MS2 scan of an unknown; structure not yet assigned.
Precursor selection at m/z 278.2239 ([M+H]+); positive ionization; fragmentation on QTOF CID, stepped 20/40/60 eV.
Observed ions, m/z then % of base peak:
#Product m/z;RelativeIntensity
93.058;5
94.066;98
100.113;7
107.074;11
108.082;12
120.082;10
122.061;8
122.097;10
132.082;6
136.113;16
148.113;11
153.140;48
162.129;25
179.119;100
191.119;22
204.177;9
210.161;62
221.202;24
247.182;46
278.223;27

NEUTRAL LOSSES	CH5N (methylamine) to 247.182
FORMULA	C16H27N3O
GROUPS	urea
SMILES	CC(CCc1cccn1C)NC(=O)N(C)C(C)C1CC1
